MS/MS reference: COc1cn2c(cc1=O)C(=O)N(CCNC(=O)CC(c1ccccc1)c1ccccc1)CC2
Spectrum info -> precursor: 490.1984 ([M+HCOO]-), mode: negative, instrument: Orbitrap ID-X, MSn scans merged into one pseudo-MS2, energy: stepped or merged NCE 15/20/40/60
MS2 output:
178.038|100 C8H6N2O3-; 236.104|61 C11H14N3O3-; 193.062|60 C9H9N2O3-; 221.080|45 C10H11N3O3-; 109.017|34 C5H3NO2-; 444.193|34 C26H26N3O4-; 124.040|26 C6H6NO2-; 44.998|14
